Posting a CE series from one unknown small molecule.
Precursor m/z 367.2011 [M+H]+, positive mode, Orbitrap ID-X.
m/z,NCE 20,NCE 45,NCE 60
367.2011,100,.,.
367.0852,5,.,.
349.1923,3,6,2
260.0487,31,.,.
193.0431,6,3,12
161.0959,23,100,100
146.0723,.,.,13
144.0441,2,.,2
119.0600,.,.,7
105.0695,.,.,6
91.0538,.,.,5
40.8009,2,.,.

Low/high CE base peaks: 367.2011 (C22H27N2O3+) / 161.0959 (C11H13O+).
FORMULA: C22H26N2O3
SMILES: COc1ccc(NC(=O)c2ccc(C(C)(C)C)cc2)cc1N1CCCC1=O
